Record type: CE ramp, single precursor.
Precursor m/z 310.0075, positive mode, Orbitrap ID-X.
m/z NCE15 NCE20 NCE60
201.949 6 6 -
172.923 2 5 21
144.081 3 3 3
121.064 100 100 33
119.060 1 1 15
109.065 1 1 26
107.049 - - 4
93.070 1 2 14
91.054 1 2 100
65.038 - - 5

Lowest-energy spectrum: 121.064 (C8H9O+) on top. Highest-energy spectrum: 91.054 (C7H7+) on top.
- Determine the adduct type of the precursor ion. [M+H]+
- Molecular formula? C13H12BrNO3
- Can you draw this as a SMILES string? COc1ccccc1CNC(=O)c1ccc(Br)o1
- Common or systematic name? 5-bromo-N-(2-methoxybenzyl)-2-furamide
